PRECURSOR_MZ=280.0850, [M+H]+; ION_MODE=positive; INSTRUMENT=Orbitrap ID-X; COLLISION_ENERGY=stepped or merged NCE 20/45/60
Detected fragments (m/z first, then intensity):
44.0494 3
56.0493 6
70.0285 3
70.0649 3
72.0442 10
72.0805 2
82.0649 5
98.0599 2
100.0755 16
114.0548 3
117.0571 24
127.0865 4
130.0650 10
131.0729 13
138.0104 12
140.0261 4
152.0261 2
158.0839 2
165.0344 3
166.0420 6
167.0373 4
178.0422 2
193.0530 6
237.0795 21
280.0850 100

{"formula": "C13H14ClN3O2", "class": "Benzene and substituted derivatives / Halobenzenes", "name": "Imepitoin", "smiles": "O=C1N=C(N2CCOCC2)CN1c1ccc(Cl)cc1"}
